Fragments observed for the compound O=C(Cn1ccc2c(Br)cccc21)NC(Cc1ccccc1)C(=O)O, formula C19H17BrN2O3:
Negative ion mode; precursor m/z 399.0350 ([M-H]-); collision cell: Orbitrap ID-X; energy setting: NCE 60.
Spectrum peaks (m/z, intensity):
193.9595	32
164.0703	12
147.0439	25
78.9180	100
72.0083	8
41.9979	23
